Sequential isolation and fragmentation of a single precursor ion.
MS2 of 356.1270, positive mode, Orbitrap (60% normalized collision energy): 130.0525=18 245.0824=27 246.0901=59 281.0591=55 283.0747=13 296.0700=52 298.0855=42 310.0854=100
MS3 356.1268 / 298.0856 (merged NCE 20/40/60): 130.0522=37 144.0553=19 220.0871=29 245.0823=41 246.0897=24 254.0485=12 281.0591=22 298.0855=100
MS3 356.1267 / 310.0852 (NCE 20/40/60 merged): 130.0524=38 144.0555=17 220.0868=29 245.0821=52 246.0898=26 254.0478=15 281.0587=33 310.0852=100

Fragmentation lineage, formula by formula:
C18H19ClN5O+, minus C3H6O gives C15H13ClN5+
C18H19ClN5O+, minus C2H6O gives C16H13ClN5+
{"adduct": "[M+H]+", "formula": "C18H18ClN5O", "class": "Benzenoids > Benzene and substituted derivatives > Aniline and substituted anilines", "smiles": "OCCCNc1cc(-c2ccnc(Nc3cccc(Cl)c3)n2)ccn1"}
